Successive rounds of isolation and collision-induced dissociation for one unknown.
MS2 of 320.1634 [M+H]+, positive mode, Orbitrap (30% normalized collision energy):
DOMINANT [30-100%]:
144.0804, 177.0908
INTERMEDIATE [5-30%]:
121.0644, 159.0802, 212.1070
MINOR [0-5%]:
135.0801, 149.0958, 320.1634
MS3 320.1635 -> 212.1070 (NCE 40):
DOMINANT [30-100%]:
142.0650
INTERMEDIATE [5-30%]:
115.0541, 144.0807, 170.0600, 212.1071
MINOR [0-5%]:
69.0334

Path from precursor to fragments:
C21H22NO2+ -(C7H8O)-> C14H14NO+
Formula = C21H21NO2
Smiles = COc1ccc(CCCC(=O)Nc2ccc3ccccc3c2)cc1
